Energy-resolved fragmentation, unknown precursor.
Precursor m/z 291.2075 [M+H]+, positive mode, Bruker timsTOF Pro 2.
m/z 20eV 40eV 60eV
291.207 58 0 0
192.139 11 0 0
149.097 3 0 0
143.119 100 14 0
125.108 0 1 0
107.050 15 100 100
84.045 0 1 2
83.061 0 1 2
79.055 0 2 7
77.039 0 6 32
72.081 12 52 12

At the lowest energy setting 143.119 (C7H15N2O+) is the base peak; at the highest, 107.050 (C7H7O+) is.
- Fragment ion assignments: 192.139 C12H18NO+, 143.119 C7H15N2O+, 107.050 C7H7O+, 77.039 C6H5+, 72.081 C4H10N+
- Elemental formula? C17H26N2O2
- Resolved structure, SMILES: CC(CCc1ccc(O)cc1)NC1CCN(C(C)C)C1=O
